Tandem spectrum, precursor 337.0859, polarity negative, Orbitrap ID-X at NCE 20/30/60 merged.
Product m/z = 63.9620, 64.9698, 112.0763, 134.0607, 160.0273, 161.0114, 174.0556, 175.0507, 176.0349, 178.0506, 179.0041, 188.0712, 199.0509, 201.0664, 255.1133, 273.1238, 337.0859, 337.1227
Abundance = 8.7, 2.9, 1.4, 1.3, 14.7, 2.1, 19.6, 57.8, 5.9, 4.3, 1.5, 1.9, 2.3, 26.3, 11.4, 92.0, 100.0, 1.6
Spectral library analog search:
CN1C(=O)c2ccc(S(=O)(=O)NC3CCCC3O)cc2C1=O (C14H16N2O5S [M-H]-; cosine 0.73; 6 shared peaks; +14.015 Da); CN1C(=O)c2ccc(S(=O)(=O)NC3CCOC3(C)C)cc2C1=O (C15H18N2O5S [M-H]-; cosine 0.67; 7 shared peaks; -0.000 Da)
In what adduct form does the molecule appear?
[M-H]-
Exact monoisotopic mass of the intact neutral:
338.0936
Determine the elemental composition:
C15H18N2O5S
PRECURSOR_FORMULA:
C15H17N2O5S-
Give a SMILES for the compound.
CN1C(=O)c2ccc(S(=O)(=O)NC3CCC(O)CC3)cc2C1=O
